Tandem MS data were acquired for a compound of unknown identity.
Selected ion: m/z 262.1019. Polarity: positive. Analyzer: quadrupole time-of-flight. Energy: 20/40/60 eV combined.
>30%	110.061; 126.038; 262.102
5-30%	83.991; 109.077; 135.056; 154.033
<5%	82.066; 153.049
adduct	[M+H]+
formula	C13H15N3OS
smiles	CCCc1ncc(C(=O)Nc2ccnc(C)c2)s1
